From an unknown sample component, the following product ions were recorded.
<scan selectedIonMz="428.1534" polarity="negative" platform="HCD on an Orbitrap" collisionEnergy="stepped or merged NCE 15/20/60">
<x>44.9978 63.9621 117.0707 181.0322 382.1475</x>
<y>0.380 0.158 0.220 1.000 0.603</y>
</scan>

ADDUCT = [M+HCOO]-
PRECURSOR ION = C23H26NO5S-
FRAGMENTS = 382.1475 C22H24NO3S-; 181.0322 C9H9O2S-; 117.0707 C9H9-
FORMULA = C22H25NO3S
RDBE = 11
GROUPS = amide; sulfone; benzene ring
SMILES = Cc1cccc(C2(NC(=O)C3CCS(=O)(=O)c4ccccc43)CCCC2)c1
NAME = N-[1-(3-methylphenyl)cyclopentyl]-1,1-dioxo-3,4-dihydro-2H-1lambda6-benzothiopyran-4-carboxamide
